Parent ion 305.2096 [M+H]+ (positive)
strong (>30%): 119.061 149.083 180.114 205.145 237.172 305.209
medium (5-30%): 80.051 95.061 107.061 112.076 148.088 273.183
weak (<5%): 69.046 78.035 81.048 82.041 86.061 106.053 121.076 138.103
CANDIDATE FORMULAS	C12H25FN6O2 (+0.1 ppm), C15H24N6O (+3.8 ppm), C17H30F2S (-4.3 ppm), C19H28O3 (-5.0 ppm), C12H28N6OS (-7.3 ppm); 13 CHNOPSFCl formulas within 10 ppm
FORMULA	C15H24N6O
SMILES	COC1CC(c2ncc[nH]2)N(Cc2ncnn2CC(C)C)C1
INSTRUMENT	Bruker timsTOF Pro 2
COLLISION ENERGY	20/40/60 eV combined
CCS	172.4
